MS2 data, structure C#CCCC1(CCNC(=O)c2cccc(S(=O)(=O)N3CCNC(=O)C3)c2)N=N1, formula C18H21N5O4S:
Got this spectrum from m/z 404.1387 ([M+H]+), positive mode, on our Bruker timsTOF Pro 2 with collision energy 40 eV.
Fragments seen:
W (<5%): [93.034]
M (5-30%): [77.039	91.054	99.056	120.021	170.993	191.082	269.043]
S (>30%): [105.034	121.029	168.996	267.044]
